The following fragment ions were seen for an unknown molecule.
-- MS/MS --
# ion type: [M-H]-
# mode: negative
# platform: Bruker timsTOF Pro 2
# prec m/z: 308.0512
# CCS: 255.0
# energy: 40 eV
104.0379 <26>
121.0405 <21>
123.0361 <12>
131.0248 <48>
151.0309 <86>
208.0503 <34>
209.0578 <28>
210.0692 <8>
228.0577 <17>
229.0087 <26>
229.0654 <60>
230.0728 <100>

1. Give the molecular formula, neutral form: C13H12FN3O3S
2. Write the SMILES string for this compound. c1(F)ccc(NC(=O)c2ccccn2)cc1NS(C)(=O)=O
